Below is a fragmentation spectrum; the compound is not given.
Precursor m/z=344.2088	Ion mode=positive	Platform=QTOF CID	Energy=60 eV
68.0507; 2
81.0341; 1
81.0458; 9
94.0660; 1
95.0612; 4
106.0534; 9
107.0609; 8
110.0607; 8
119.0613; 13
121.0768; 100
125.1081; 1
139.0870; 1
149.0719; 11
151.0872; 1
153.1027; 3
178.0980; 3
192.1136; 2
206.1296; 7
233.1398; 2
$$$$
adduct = [M+H]+
formula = C18H25N5O2
smiles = C1Cc2nccn2C(C(=O)N2CCN(Cc3c(C)noc3C)CC2)C1
